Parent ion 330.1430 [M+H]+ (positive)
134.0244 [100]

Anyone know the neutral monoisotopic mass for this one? 329.1351
Which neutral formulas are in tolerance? C15H18F3N3O2 (+1.9 ppm), C9H21ClFN7O3 (-6.4 ppm), C10H21F2N5O3S (+7.3 ppm), C14H24N3O2PS (+9.2 ppm); 48 CHNOPSFCl formulas within 10 ppm
Which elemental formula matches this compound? C15H18F3N3O2
Major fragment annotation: 134.0244 C7H4NO2+
Any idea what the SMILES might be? Cc1oc(C#N)cc1C(=O)N1CCN(CC(F)(F)F)CC(C)C1
Instrument: Bruker timsTOF Pro 2
Which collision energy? 40 eV
CCS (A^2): 172.4
